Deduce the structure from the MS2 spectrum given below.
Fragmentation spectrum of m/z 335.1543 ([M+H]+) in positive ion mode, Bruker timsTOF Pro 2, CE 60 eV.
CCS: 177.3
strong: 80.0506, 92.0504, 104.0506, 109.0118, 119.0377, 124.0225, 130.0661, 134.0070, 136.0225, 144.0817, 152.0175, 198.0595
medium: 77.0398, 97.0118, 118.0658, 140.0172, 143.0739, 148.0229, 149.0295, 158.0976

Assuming [M+H]+, subtracting the adduct gives 335.1543 - 1.0073 = 334.1470 Da for the neutral.
Tolerance 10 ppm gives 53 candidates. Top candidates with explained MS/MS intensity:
C13H23FN4O3S -1.4 ppm, 76%
C16H22N4O2S +2.0 ppm, 100%
C9H19FN10OS +6.6 ppm, 100%
Tied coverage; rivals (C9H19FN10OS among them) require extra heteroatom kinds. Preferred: C16H22N4O2S, +2.0 ppm, RDBE 8.
Fragments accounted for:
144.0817 C10H10N+, loss of C6H13N3O2S
124.0225 C6H6NS+, loss of C10H17N3O2
109.0118 C6H5S+, loss of C10H18N4O2
92.0504 C6H6N+, loss of C10H17N3O2S
80.0506 C5H6N+, loss of C11H17N3O2S
Structural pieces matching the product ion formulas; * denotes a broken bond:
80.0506 *C1CCN(*)CC1
Annotation: CCS(=O)(=O)c1ccccc1N1CCC(Cn2ccnn2)CC1, C16H22N4O2S
